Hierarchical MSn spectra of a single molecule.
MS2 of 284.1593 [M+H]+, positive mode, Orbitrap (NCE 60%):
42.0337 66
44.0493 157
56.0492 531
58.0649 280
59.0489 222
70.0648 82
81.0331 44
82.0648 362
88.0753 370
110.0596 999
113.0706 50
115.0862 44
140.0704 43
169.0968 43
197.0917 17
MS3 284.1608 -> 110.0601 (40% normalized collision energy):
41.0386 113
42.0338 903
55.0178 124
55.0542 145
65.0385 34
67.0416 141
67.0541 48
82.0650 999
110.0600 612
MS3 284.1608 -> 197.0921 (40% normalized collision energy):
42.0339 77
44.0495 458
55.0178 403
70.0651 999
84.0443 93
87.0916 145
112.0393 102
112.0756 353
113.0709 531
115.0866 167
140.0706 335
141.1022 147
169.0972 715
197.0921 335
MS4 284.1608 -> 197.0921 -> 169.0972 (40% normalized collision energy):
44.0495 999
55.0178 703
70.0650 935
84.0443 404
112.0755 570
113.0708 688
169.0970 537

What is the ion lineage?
C13H22N3O4+ -(C7H14N2O3)-> C6H8NO+
C13H22N3O4+ -(C4H9NO)-> C9H13N2O3+ -(CO)-> C8H13N2O2+
Top-ranked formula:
C13H21N3O4
Report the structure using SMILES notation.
COCCN1CC(C(=O)N2CCCNC(=O)C2)CC1=O
